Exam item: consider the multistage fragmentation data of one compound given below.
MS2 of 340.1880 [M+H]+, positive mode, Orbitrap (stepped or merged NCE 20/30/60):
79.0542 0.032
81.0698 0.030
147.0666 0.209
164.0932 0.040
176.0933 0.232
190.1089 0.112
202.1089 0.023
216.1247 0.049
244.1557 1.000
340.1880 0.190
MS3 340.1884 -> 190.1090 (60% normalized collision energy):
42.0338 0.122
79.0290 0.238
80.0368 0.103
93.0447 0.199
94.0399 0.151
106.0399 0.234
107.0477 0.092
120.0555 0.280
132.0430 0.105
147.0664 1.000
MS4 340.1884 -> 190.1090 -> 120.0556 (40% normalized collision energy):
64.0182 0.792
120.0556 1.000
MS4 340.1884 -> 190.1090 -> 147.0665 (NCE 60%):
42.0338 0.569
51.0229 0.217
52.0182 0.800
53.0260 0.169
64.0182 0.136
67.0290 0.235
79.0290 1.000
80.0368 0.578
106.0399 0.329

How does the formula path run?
C17H22N7O+ -(C8H10N2O)-> C9H12N5+ -(C2H5N)-> C7H7N4+
Assigned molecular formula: C17H21N7O
Connectivity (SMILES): Cc1nc(N2CCC(Cn3cnccc3=O)CC2)c2cnn(C)c2n1
What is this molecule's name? 3-[(1-{1,6-dimethyl-1H-pyrazolo[3,4-d]pyrimidin-4-yl}piperidin-4-yl)methyl]-3,4-dihydropyrimidin-4-one
